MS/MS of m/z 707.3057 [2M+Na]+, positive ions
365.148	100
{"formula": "C19H22N2O4", "precursor_ion": "C38H44N4NaO8+", "fragments": "365.148 C19H22N2NaO4+", "instrument": "Bruker timsTOF Pro 2", "collision_energy": "60 eV", "ccs": "264.7"}
